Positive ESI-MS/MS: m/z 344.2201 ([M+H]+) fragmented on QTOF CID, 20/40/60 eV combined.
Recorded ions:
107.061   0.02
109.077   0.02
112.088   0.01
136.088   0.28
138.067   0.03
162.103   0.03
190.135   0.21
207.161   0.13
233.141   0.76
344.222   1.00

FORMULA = C17H25N7O
SMILES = CCn1cc(NC(=O)NC2CCN(c3cc(C)nc(C)n3)CC2)cn1
